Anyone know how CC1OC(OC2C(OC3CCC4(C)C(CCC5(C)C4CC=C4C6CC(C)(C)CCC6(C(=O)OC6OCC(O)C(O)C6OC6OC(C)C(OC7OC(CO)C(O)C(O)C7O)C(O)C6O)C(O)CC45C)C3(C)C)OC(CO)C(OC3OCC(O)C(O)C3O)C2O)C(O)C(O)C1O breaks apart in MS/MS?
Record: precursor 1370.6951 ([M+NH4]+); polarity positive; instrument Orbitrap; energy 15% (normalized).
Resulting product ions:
strong, over 30%: 273.0972 [C12H17O7+], 279.1076 [C11H19O8+], 293.1233 [C12H21O8+], 309.1183 [C12H21O9+], 455.3521.
